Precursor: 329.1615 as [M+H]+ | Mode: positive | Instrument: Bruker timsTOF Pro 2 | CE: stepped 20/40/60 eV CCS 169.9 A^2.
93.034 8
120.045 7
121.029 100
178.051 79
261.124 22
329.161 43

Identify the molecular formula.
C17H20N4O3
What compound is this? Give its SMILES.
NC(=O)COc1ccc(C(=O)N2CCCC(n3ccnc3)C2)cc1
